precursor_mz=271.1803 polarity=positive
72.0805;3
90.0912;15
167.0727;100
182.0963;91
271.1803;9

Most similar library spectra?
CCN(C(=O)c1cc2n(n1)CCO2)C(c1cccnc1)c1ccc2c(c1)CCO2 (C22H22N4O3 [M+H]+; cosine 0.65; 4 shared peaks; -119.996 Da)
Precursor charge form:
[M+H]+
Formula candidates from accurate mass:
C17H22N2O (-0.7 ppm), C7H20F2N8O (+0.8 ppm), C12H22F4N2 (+4.1 ppm), C14H23FN2O2 (-4.9 ppm); 5 CHNOPSFCl formulas within 5 ppm
Determine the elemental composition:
C17H22N2O
Assigned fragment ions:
182.0963 C13H12N+; 167.0727 C12H9N+; 90.0912 C4H12NO+
What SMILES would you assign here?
CN(C)CCOC(C)(c1ccccc1)c1ccccn1
What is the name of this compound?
UNII-WC177DTO9Q
MS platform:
Orbitrap ID-X
Energy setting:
NCE 15/20/60 merged
